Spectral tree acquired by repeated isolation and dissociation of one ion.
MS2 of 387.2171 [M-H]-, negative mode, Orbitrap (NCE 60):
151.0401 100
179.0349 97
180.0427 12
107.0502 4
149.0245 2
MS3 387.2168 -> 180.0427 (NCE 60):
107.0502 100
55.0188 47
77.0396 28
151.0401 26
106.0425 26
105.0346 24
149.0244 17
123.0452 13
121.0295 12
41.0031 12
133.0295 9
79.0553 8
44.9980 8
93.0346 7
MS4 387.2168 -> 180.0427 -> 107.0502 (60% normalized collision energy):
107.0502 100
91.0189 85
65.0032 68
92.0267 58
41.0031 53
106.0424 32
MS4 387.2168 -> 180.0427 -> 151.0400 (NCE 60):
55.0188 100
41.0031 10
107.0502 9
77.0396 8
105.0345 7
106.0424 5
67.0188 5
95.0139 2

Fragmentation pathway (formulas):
C23H31O5- -(C14H23O)-> C9H8O4- -(C2HO3)-> C7H7O-
C23H31O5- -(C14H23O)-> C9H8O4- -(CHO)-> C8H7O3-
What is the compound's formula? C23H32O5. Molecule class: Carbonyl compounds. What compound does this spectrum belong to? Myrothecisin D. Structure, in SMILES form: CC1CCC2C(=CCC(O)C2(C)C)C1(C)Cc1c(O)cc(CO)c(C=O)c1O.
